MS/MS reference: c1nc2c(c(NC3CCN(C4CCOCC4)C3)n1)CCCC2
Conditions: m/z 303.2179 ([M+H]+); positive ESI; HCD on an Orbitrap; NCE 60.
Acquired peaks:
(55.0542, 26); (70.0650, 100); (110.0963, 58); (135.0916, 27); (150.1025, 36); (174.1026, 60); (190.1338, 28); (202.1338, 53)
